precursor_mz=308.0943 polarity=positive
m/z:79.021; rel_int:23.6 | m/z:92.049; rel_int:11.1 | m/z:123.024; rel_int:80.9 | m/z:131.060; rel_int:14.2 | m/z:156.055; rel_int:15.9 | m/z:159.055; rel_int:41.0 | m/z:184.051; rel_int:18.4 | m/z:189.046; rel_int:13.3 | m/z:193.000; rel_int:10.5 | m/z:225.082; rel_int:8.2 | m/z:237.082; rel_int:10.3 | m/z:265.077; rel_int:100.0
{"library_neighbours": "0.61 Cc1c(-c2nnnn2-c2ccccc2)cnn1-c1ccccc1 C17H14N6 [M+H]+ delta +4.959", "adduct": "[M+H]+", "formula": "C16H10FN5O", "groups": "benzene ring; aryl fluoride", "smiles": "Fc1ccccc1-c1oncc1-c1nnnn1-c1ccccc1", "instrument": "Orbitrap ID-X", "collision_energy": "30% (normalized)"}
